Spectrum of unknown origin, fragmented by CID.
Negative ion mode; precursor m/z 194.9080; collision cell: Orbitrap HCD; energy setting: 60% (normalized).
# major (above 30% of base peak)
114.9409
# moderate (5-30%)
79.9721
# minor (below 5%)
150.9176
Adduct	[M-H]-
Neutral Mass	195.9153
Precursor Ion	C5HCl2O2S-
Fragments	114.9409 C4ClS-; 79.9721 C4S-
Formula	C5H2Cl2O2S
Rdbe	4
Class	Thiophenes / Thiophene carboxylic acids and derivatives
Groups	carboxylic acid; thiophene; aryl chloride
Smiles	O=C(O)c1cc(Cl)c(Cl)s1
Name	4,5-dichlorothiophene-2-carboxylic acid
